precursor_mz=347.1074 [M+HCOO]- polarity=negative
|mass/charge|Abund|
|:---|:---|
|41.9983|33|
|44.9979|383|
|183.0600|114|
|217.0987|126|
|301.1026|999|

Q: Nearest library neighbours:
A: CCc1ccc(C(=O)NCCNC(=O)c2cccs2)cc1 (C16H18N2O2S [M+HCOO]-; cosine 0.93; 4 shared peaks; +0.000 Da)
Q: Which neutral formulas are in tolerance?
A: C7H20FN6O2PS (+0.6 ppm), C16H18N2O2S (+1.0 ppm), C13H22ClF3S (+3.0 ppm), C8H22N4O4S2 (+3.1 ppm); 23 CHNOPSFCl formulas within 5 ppm
Q: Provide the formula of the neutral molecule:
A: C16H18N2O2S
Q: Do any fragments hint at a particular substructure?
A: 41.9983 = cyanate
Q: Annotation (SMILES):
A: O=C(Cc1ccccc1)NCCCNC(=O)c1cccs1
Q: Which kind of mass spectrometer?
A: Orbitrap ID-X
Q: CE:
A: 20% (normalized)
